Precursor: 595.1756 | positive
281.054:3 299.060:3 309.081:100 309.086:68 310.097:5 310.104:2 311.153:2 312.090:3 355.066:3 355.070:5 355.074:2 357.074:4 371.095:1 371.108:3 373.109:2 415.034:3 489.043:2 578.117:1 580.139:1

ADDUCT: [2M+Na]+
NEUTRAL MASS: 286.0929
FORMULA: C13H13F3N2O2
INSTRUMENT: Bruker timsTOF Pro 2
COLLISION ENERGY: 20 eV
CCS: 219.2
